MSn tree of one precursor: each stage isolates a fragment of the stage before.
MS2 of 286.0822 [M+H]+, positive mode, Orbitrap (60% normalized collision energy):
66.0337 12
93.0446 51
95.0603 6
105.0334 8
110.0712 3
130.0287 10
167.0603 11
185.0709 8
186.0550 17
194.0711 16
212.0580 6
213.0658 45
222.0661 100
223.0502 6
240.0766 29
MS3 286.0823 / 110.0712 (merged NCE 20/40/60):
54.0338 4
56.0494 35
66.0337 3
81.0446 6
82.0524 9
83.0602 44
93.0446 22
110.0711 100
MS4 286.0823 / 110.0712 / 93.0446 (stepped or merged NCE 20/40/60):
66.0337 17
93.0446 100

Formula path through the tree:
C14H12N3O4+, minus C9H4O4 gives C5H8N3+, minus H3N gives C5H5N2+
- State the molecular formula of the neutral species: C14H11N3O4
- What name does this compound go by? phathalic-anhydride L-histidine
- SMILES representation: O=C(O)C(Cc1cnc[nH]1)N1C(=O)c2ccccc2C1=O
